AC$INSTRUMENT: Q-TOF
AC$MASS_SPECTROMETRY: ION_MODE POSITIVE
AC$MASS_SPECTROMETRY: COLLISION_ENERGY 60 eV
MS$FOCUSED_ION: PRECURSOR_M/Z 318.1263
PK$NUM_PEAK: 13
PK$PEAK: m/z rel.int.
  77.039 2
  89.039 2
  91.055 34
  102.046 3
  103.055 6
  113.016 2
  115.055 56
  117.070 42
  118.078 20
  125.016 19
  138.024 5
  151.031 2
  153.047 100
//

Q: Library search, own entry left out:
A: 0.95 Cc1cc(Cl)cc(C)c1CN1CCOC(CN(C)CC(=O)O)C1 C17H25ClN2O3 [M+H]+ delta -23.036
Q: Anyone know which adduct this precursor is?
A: [M+H]+
Q: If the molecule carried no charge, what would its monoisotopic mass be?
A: 317.1183
Q: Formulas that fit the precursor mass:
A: C18H20ClNO2 (+2.4 ppm), C16H16F5N (-4.0 ppm), C10H21F2N3O4S (-9.6 ppm); 49 CHNOPSFCl formulas within 10 ppm
Q: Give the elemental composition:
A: C18H20ClNO2
Q: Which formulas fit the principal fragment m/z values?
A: 153.047 C9H10Cl+; 117.070 C9H9+; 115.055 C9H7+
Q: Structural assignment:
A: Cc1cc(Cl)cc(C)c1CNC(Cc1ccccc1)C(=O)O
